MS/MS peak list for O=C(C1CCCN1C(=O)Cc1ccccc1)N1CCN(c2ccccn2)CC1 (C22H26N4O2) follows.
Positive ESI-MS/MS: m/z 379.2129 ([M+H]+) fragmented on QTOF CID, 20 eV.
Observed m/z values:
70.0658  13, 164.1185  4, 188.1073  99, 216.1022  75, 261.1713  4, 379.2134  100
CCS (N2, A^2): 182.7
